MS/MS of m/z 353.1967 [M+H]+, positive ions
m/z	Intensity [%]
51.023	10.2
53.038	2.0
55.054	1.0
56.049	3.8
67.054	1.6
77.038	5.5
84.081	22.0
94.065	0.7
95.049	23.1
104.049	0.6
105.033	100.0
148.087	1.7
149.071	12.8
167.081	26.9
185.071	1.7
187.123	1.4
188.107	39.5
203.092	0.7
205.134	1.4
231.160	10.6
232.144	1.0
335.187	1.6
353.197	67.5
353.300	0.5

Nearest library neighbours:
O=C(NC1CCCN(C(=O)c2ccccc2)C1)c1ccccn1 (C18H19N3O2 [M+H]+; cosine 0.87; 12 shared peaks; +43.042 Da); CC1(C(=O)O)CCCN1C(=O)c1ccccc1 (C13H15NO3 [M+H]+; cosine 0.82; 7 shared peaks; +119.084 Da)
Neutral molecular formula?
C20H24N4O2
Determine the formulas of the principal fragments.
188.107 C12H14NO+; 149.071 C8H9N2O+; 105.033 C7H5O+; 95.049 C6H7O+; 84.081 C5H10N+
Elucidated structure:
O=C(NC1CCCN(C(=O)c2ccccc2)C1)c1n[nH]c2c1CCCC2
MS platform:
Orbitrap ID-X, MSn scans merged into one pseudo-MS2
CE:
NCE 15/20/30/40/60 merged
